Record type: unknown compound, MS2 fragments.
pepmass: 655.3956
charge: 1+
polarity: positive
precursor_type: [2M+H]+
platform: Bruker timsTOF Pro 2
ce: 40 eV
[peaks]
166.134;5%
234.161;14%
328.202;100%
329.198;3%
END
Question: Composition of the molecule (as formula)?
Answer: C19H25N3O2
Question: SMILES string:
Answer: Cc1cc(C2CCCN(C(=O)CCCOc3ccccc3)C2)n[nH]1
